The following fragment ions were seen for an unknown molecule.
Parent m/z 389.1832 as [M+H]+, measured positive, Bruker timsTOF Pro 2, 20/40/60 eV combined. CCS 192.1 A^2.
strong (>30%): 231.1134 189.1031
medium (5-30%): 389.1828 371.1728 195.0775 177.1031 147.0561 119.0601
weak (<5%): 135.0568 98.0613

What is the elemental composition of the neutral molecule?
C19H24N4O5
Suggested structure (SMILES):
CCCn1c(=O)n(CCC(=O)N2CCNC(=O)C2CC(=O)O)c2ccccc21
Give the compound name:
2-{3-oxo-1-[3-(2-oxo-3-propyl-2,3-dihydro-1H-1,3-benzodiazol-1-yl)propanoyl]piperazin-2-yl}acetic acid
